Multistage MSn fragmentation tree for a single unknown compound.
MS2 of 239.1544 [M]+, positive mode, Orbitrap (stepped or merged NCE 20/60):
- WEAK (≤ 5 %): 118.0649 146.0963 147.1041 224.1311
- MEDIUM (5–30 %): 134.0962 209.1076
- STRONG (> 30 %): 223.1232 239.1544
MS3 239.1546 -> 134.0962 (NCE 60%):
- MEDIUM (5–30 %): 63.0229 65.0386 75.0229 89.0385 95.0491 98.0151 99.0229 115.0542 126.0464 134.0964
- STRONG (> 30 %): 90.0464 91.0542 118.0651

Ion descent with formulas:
C16H19N2+ -(C7H7N)-> C9H12N+
- Proposed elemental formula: C16H19N2+
- What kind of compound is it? Benzenoids > Benzene and substituted derivatives > Styrenes
- Report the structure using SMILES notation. CN(C)c1ccc(C=Cc2cccc[n+]2C)cc1
